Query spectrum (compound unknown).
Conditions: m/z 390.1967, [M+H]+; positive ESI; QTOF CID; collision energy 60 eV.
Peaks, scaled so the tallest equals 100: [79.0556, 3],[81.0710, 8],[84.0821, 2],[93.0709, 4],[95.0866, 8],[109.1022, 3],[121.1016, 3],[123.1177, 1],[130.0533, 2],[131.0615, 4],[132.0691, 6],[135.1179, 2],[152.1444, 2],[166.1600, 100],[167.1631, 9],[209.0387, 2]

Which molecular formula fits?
C19H27N5O2S
Q: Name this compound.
2-{[1-(4-methanesulfonylphenyl)-1H-1,2,3,4-tetrazol-5-yl]methyl}-2-azaspiro[5.5]undecane
Please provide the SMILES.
CS(=O)(=O)c1ccc(-n2nnnc2CN2CCCC3(CCCCC3)C2)cc1
